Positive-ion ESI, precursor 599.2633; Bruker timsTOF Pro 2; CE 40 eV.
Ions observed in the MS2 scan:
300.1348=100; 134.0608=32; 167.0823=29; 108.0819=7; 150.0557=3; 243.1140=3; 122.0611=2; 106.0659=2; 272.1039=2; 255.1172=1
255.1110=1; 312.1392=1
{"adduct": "[2M+H]+", "formula": "C16H17N3O3", "fragments": "300.1348 C16H18N3O3+; 243.1140 C14H15N2O2+; 167.0823 C8H11N2O2+; 150.0557 C8H8NO2+; 134.0608 C8H8NO+; 108.0819 C7H10N+", "groups": "amide, benzene ring", "smiles": "NC(=O)COc1cccc(NC(=O)c2cc[nH]c2C2CC2)c1"}
